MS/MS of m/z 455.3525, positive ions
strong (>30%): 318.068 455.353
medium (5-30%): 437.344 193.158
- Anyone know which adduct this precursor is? [M+H-H2O]+
- Which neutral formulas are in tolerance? C30H48O4 (+1.1 ppm), C23H45F5N4 (-1.4 ppm), C31H49FS (+4.0 ppm), C20H47ClF2N8 (-4.7 ppm); 18 CHNOPSFCl formulas within 5 ppm
- What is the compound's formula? C30H48O4
- formula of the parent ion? C30H47O3+
- Assign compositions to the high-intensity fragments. 437.344 C30H45O2+; 193.158 C13H21O+
- Biosynthetic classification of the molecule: Terpenoids > Triterpenoids
- What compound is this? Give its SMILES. CC1(C)CCC2(CO)C(=C3C=CC4C5(C)CCC(O)C(C)(CO)C5CCC4(C)C3(C)CC2O)C1
- Compound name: Saikogenin A
- MS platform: Orbitrap ID-X
- Energy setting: 20% (normalized)
